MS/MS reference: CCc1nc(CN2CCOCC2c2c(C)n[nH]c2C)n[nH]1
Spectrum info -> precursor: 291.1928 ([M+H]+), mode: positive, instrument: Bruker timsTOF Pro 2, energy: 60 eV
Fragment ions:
big peaks (> 30 %): 98.0708 [C4H8N3+]; 109.0752 [C6H9N2+]; 123.0928 [C7H11N2+]. mid-size peaks (5–30 %): 68.0489 [C4H6N+]; 80.0494 [C5H6N+]; 81.0452 [C4H5N2+]; 82.0649 [C5H8N+]; 92.0504 [C6H6N+]; 94.0666 [C6H8N+]; 96.0824; 106.0664 [C7H8N+]; 110.0722 [C5H8N3+]; 119.0626 [C7H7N2+]; 121.0757 [C7H9N2+]; 125.0823 [C5H9N4+]; 133.0762 [C8H9N2+]; 135.0785; 148.0868 [C8H10N3+]; 150.1036 [C8H12N3+].
